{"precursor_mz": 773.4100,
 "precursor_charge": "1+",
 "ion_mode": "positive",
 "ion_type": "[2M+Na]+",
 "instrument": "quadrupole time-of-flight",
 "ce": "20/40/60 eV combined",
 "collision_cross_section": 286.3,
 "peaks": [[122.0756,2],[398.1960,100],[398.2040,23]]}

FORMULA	C19H29N5OS
RDBE	8
SMILES	CCc1csc(-n2cc(C(=O)NCC3CCCN(CC(C)C)C3)cn2)n1
